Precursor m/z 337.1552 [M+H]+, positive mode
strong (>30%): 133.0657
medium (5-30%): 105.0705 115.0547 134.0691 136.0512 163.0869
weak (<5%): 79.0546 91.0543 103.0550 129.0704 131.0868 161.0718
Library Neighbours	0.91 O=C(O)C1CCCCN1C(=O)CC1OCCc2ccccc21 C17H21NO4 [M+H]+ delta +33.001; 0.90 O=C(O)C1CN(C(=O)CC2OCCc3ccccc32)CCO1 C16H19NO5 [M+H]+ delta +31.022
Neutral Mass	336.1474
Formula	C20H20N2O3
Smiles	O=C(CC1OCCc2ccccc21)Nc1ccc2c(c1)CCC(=O)N2
Instrument	Bruker timsTOF Pro 2
Collision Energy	40 eV
Ccs	185.2
